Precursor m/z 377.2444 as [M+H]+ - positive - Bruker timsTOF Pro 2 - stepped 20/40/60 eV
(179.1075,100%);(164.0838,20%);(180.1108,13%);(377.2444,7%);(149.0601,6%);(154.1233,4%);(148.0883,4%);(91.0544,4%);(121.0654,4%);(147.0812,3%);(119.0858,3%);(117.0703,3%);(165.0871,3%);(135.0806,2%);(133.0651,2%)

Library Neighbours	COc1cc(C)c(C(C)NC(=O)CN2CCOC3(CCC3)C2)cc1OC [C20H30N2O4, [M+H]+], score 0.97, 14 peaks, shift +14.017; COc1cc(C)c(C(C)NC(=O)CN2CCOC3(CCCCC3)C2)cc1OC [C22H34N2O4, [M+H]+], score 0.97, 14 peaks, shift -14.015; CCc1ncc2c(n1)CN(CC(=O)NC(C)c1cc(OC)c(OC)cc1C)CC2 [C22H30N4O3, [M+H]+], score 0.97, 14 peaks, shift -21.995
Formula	C21H32N2O4
Smiles	COc1cc(C)c(C(C)NC(=O)CN2CCOC3(CCCC3)C2)cc1OC
Name	N-[1-(4,5-dimethoxy-2-methylphenyl)ethyl]-2-{6-oxa-9-azaspiro[4.5]decan-9-yl}acetamide
